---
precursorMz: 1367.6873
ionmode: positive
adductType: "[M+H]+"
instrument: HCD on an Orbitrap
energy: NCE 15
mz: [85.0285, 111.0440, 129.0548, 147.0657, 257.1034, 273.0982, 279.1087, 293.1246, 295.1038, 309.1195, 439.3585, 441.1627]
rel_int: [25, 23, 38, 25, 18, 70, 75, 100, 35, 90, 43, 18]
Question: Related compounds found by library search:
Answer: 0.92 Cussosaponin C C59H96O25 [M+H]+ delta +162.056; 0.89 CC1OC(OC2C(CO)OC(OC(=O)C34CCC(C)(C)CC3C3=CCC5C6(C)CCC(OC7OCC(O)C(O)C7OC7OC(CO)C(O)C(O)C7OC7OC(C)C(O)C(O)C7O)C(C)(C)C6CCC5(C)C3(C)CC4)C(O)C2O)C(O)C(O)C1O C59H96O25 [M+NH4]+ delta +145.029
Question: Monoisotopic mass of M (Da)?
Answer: 1366.6769
Question: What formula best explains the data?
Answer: C65H106O30
Question: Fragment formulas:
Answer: 309.1195 C12H21O9+; 295.1038 C11H19O9+; 293.1246 C12H21O8+; 279.1087 C11H19O8+; 273.0982 C12H17O7+; 147.0657 C6H11O4+; 129.0548 C6H9O3+; 85.0285 C4H5O2+
Question: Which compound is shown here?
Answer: Raddeanoside R8
Question: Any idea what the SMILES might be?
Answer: CC1OC(OC2C(CO)OC(OCC3OC(OC(=O)C45CCC(C)(C)CC4C4=CCC6C7(C)CCC(OC8OCC(O)C(O)C8OC8OC(CO)C(O)C(O)C8OC8OC(C)C(O)C(O)C8O)C(C)(C)C7CCC6(C)C4(C)CC5)C(O)C(O)C3O)C(O)C2O)C(O)C(O)C1O
